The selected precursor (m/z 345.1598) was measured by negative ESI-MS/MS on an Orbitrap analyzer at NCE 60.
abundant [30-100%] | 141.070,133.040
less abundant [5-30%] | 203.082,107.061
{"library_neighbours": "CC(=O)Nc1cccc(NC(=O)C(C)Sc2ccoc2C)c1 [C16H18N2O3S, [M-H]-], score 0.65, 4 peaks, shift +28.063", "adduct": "[M-H]-", "candidate_formulas": "C17H22F4N2O (+0.7 ppm), C15H27FN4S2 (+2.8 ppm), C22H22N2O2 (-3.0 ppm), C15H27N2O5P (+3.8 ppm), C14H24ClFN6O (-3.9 ppm); 25 CHNOPSFCl formulas within 5 ppm", "formula": "C22H22N2O2", "groups": "amide, benzene ring", "smiles": "CC(C)C(=O)Nc1cccc(NC(=O)Cc2cccc3ccccc23)c1"}
